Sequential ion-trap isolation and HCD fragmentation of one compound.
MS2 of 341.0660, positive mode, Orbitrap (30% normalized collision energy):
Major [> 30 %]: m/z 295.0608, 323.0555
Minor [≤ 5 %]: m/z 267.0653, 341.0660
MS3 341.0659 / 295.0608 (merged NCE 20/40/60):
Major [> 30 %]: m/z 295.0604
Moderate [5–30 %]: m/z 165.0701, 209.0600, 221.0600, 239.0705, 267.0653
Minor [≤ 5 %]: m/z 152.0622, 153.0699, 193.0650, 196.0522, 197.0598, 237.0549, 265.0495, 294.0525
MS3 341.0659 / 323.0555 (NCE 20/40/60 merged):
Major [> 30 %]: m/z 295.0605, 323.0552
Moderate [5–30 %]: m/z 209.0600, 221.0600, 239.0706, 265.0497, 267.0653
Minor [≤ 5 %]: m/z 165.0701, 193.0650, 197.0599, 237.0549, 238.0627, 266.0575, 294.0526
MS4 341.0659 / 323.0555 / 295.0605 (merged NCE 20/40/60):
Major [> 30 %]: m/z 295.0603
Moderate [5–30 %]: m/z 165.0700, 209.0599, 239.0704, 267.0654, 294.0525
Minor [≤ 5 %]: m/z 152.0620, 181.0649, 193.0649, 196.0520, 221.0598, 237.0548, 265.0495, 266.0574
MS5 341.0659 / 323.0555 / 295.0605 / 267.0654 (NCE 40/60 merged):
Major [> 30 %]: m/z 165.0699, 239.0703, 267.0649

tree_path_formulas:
C18H13O7+, minus CH2O2 gives C17H11O5+
C18H13O7+, minus H2O gives C18H11O6+, minus CO gives C17H11O5+, minus CO gives C16H11O4+
Q: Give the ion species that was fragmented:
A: [M+H]+
Q: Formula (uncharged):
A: C18H12O7
Q: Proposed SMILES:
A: COc1c2c(cc3oc4cccc(O)c4c(=O)c13)OC1OC=CC21O
Q: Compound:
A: Austocystin I
